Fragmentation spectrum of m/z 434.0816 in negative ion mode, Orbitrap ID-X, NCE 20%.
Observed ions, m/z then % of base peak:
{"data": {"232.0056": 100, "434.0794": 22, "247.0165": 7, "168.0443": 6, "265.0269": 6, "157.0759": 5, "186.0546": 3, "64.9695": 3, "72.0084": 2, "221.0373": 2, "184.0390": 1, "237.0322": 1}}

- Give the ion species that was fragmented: [M-H]-
- What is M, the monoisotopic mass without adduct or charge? 435.0889
- What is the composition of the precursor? C22H16N3O5S-
- Formula: C22H17N3O5S
- Calculate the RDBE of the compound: 16
- Substructure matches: carboxylic acid; lactam; sulfonamide; benzene ring; indole
- Name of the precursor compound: N-[(2-oxo-1,2-dihydrobenzo[cd]indol-6-yl)sulfonyl]tryptophan
- Translate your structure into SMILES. N1C(=O)c2cccc3c(S(=O)(=O)NC(Cc4c[nH]c5ccccc45)C(=O)O)ccc1c23
